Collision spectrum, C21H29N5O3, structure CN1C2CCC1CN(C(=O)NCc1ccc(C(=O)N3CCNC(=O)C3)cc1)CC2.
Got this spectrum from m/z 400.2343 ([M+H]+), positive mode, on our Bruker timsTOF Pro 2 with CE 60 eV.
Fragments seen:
79.055[21.0]
81.071[41.6]
82.066[21.1]
91.055[13.7]
96.081[18.5]
98.097[28.3]
99.056[45.0]
110.097[15.0]
111.056[70.4]
113.072[32.5]
113.108[15.6]
125.072[36.9]
139.124[17.1]
141.139[26.3]
152.095[20.3]
167.118[100.0]
Ion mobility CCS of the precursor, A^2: 189.3
